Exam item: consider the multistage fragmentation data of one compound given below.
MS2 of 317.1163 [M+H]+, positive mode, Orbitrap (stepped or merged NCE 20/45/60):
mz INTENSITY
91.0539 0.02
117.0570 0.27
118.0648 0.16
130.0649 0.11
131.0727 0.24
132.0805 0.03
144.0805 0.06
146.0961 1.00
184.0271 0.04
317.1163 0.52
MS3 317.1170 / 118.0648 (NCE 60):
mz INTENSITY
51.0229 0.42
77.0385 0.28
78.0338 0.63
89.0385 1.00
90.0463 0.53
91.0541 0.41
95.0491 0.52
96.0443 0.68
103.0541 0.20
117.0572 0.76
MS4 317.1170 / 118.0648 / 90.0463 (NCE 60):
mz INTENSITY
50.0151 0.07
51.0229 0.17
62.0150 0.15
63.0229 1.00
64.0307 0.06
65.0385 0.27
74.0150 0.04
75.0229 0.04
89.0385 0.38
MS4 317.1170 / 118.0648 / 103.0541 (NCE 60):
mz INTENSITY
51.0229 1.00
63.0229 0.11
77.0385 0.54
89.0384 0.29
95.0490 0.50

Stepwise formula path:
C16H18ClN4O+, minus C8H10ClN3O gives C8H8N+, minus CH2N gives C7H6+
C16H18ClN4O+, minus C8H10ClN3O gives C8H8N+, minus HN gives C8H7+
Question: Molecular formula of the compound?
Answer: C16H17ClN4O
Question: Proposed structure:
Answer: NC(=O)c1cnc(N2CCC(c3ccccn3)CC2)c(Cl)c1
